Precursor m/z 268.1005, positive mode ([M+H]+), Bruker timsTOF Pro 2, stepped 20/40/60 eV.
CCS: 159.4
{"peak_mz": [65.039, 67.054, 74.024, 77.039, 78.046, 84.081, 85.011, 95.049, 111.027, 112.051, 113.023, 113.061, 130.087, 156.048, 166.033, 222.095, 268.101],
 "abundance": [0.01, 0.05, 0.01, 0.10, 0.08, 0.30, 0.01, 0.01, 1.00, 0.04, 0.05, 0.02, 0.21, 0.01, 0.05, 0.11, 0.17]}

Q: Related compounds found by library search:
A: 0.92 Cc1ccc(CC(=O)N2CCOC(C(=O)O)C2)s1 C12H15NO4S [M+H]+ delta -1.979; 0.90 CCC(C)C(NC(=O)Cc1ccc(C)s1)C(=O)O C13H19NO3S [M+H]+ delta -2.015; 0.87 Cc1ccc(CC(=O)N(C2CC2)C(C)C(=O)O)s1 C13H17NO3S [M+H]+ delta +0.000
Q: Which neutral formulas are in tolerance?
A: C13H17NO3S (+1.2 ppm), C10H18FNO4S (-3.1 ppm), C14H10FN5 (+4.5 ppm), C11H14FN5S (-8.1 ppm); 17 CHNOPSFCl formulas within 10 ppm
Q: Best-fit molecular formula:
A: C13H17NO3S
Q: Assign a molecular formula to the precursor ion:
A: C13H18NO3S+
Q: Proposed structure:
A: Cc1ccc(CC(=O)NC(CC2CC2)C(=O)O)s1
Q: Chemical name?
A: 3-cyclopropyl-2-[2-(5-methylthiophen-2-yl)acetamido]propanoic acid
